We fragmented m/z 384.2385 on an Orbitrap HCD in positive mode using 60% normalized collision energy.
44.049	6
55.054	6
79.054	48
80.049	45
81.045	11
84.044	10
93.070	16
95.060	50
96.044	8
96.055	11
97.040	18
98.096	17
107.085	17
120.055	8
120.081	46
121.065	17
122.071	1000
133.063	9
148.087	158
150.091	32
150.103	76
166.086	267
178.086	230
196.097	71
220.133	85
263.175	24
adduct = [M+H]+
formula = C21H29N5O2
fragments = 178.086 C10H12NO2+, 166.086 C9H12NO2+, 122.071 C6H8N3+
smiles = O=C1C2C3CCC(C3)C2C(=O)N1CCCCN1CCN(c2ncccn2)CC1
name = Tandospirone
